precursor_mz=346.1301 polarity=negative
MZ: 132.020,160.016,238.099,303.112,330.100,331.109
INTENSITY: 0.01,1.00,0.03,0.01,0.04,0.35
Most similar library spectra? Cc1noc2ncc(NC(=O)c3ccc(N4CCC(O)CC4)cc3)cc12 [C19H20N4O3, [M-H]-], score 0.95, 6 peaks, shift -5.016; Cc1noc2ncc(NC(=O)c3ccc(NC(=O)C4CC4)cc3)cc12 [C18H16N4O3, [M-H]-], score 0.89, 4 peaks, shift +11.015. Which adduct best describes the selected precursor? [M-H]-. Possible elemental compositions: C12H27Cl2N3O4 (-1.4 ppm), C19H17N5O2 (-2.4 ppm), C9H20F3N7O2S (+6.5 ppm), C11H21F4N5OS (-8.4 ppm), C22H21NOS (+8.6 ppm); 65 CHNOPSFCl formulas within 10 ppm. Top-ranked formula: C19H17N5O2. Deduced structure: Cc1noc2ncc(NC(=O)c3ccc(N4CCCC4)c(C#N)c3)cc12. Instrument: Bruker timsTOF Pro 2. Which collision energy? 40 eV. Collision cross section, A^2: 192.2.
